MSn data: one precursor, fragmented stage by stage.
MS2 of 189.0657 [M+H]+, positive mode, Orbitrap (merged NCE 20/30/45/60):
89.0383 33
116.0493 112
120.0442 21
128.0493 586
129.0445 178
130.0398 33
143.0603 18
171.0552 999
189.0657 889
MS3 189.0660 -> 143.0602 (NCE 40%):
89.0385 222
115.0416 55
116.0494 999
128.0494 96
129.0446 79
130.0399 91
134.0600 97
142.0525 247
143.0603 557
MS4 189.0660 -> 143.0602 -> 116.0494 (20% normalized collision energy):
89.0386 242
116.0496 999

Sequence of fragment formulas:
C10H9N2O2+ -(CH2O2)-> C9H7N2+ -(CHN)-> C8H6N+
Which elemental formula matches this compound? C10H8N2O2
Propose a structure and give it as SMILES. Nc1c(C(=O)O)cnc2ccccc12
